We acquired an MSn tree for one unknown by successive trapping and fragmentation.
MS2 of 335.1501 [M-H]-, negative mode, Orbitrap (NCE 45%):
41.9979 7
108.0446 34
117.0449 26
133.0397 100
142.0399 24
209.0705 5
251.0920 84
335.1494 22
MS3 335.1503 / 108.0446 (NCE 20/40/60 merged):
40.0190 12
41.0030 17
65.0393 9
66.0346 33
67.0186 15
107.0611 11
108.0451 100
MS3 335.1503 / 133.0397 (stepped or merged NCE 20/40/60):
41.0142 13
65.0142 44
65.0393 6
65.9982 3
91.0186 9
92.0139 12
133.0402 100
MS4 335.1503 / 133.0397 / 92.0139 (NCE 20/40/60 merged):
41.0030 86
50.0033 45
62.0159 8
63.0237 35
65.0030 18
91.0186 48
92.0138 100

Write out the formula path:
C19H19N4O2-, minus C13H13N3O gives C6H6NO-
Elemental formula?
C19H20N4O2
Suggested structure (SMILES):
Oc1cccc(Nc2nc(NCC3CCCO3)c3ccccc3n2)c1
Record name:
GNF-Pf-2034
